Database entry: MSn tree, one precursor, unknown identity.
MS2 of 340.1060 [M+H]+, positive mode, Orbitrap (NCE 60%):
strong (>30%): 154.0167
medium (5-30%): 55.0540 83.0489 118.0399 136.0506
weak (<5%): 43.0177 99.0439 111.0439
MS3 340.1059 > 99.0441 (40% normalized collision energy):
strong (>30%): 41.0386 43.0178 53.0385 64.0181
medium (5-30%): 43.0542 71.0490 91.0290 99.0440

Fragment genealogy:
C15H19ClN3O4+ -(C10H12ClN3O2)-> C5H7O2+
{"formula": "C15H18ClN3O4", "smiles": "C(O)C1OC(n2ccc3c(Cl)ncnc32)C2OC(C)(C)OC12C"}
